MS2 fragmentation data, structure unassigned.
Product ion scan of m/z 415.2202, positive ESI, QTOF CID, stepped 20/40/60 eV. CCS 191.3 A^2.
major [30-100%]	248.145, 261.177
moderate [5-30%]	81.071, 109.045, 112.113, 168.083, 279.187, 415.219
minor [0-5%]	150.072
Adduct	[M+H]+
Formula	C24H28F2N2O2
Smiles	CN(C(=O)Cc1cccc(F)c1)C1CCCCC1N(C)C(=O)Cc1cccc(F)c1
Name	2-(3-fluorophenyl)-N-{2-[2-(3-fluorophenyl)-N-methylacetamido]cyclohexyl}-N-methylacetamide
